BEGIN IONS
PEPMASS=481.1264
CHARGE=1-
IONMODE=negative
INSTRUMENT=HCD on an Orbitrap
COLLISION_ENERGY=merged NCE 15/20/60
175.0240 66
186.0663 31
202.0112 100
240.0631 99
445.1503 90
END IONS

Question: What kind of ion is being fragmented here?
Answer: [M+Cl]-
Question: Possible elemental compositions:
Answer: C15H27ClF3N6O2P (-0.8 ppm), C22H21F3N4O3 (+0.9 ppm), C17H30ClF6O2P (-1.4 ppm), C16H28F6O5S (+1.9 ppm), C19H34Cl2FO4P (+3.2 ppm); 123 CHNOPSFCl formulas within 5 ppm
Question: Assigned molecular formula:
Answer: C22H21F3N4O3
Question: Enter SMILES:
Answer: COc1ccc(C(F)(F)F)cc1NC(=O)C1CCCN(c2ccc(-c3ccco3)nn2)C1
